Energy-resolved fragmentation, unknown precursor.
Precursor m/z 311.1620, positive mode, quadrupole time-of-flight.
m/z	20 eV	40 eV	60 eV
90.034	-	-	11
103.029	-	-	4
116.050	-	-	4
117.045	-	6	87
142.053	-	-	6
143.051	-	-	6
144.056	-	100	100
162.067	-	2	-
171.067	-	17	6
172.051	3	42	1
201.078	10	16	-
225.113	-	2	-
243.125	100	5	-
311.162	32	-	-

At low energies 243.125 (C13H15N4O+) dominates the spectrum; 144.056 (C8H6N3+) does so at high energies.
ADDUCT: [M+H]+
FRAGMENTS: 243.125 C13H15N4O+; 201.078 C10H9N4O+; 172.051 C9H6N3O+; 171.067 C9H7N4+; 144.056 C8H6N3+; 117.045 C7H5N2+; 90.034 C6H4N+
FORMULA: C16H18N6O
SMILES: CC(CNC(=O)c1cccc(-n2cccn2)n1)Cn1ccnc1
